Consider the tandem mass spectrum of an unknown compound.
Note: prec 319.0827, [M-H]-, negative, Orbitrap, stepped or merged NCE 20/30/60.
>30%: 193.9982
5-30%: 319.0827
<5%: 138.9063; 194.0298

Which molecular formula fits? C14H16ClF3N2O. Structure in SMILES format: O=C(Nc1ccc(Cl)c(C(F)(F)F)c1)NC1CCCCC1.
